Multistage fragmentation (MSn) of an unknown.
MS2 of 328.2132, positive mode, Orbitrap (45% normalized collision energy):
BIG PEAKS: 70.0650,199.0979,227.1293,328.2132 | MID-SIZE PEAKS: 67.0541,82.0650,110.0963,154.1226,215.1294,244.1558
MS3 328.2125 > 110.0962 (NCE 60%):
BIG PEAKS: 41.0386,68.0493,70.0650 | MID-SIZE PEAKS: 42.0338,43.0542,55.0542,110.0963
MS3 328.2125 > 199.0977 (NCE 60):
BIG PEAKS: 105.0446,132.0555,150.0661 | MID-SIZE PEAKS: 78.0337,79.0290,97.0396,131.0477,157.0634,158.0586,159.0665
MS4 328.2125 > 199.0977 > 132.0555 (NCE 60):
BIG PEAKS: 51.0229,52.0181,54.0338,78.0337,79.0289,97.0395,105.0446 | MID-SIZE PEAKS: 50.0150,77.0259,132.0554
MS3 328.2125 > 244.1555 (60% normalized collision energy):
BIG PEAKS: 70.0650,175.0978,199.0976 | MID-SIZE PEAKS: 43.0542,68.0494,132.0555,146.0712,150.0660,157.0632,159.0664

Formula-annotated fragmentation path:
C18H26N5O+ -(C11H14N4O)-> C7H12N+
C18H26N5O+ -(C7H15NO)-> C11H11N4+ -(C4H5N)-> C7H6N3+
C18H26N5O+ -(C5H8O)-> C13H18N5+
ADDUCT	[M+H]+
FORMULA	C18H25N5O
SMILES	c1cn2nc(C3CC3)cc2c(NC2CCN(C3CCOCC3)C2)n1
